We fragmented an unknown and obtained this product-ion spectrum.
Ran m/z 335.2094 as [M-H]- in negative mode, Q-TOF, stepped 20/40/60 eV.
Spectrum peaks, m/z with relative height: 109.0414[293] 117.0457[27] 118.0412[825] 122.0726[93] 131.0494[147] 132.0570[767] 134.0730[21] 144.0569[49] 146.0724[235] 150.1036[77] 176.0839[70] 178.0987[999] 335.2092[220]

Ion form [M-H]-; neutral M computed as 335.2094 + 1.0073 = 336.2167.
Of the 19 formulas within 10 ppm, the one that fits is C17H28N4O3 (+1.6 ppm, RDBE 6).
Reading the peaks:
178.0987 C9H12N3O-, loss of C8H15NO2
150.1036 C8H12N3-, loss of C9H15NO3
146.0724 C8H8N3-, loss of C9H19NO3
132.0570 C7H6N3-, loss of C10H21NO3
122.0726 C6H8N3-, loss of C11H19NO3
118.0412 C6H4N3-, loss of C11H23NO3
109.0414 C5H5N2O-, loss of C12H22N2O2
Fragment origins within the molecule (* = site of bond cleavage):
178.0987 *Nc1cccnc1N1CCOCC1
The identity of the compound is CCOCC(NC(=O)Nc1cccnc1N1CCOCC1)C(C)C, formula C17H28N4O3.
